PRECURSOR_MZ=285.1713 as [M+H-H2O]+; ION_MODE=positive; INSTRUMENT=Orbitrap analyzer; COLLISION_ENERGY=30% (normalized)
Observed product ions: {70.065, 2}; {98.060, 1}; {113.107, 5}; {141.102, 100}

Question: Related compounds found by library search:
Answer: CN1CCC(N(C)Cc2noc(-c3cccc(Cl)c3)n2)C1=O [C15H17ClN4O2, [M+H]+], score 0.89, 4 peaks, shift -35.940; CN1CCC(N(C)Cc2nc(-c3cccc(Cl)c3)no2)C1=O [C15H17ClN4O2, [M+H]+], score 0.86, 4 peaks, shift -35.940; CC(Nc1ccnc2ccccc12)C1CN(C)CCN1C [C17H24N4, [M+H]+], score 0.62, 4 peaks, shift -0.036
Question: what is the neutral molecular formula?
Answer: C16H22N4O2
Question: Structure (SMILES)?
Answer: Cc1cccc(OCC2CCCN(Cc3noc(C)n3)C2)n1
